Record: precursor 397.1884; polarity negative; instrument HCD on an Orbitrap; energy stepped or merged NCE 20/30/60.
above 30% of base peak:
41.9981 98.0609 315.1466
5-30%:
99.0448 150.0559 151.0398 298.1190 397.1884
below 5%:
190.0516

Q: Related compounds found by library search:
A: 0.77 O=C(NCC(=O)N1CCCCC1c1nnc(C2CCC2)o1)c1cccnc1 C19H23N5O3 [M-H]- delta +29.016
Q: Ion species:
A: [M-H]-
Q: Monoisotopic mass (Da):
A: 398.1954
Q: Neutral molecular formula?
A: C21H26N4O4
Q: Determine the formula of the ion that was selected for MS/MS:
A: C21H25N4O4-
Q: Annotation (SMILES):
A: COc1cccc(C(=O)NCC(=O)N2CCCCC2c2nnc(C3CCC3)o2)c1
Q: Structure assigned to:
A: N-{2-[2-(5-cyclobutyl-1,3,4-oxadiazol-2-yl)piperidin-1-yl]-2-oxoethyl}-3-methoxybenzamide
